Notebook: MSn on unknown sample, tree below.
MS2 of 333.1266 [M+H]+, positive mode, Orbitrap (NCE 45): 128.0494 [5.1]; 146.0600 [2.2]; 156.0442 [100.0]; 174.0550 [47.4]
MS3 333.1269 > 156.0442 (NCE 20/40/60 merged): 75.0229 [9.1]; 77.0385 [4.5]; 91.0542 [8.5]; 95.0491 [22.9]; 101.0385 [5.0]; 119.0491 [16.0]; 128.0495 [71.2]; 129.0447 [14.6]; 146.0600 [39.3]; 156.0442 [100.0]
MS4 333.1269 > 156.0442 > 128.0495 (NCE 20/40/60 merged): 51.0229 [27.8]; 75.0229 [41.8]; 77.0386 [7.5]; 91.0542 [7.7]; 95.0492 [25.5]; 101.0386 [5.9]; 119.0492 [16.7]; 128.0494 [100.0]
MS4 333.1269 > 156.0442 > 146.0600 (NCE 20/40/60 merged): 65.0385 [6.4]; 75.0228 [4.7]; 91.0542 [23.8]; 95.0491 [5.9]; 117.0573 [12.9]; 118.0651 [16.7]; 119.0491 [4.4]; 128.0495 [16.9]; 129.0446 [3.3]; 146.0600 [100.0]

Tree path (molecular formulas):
C17H21N2O3S+ -(C7H15NO2S)-> C10H6NO+ -(CO)-> C9H6N+
FORMULA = C17H20N2O3S
SMILES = CS(=O)(=O)C1CCCN(C(=O)c2cccc3cccnc23)CC1
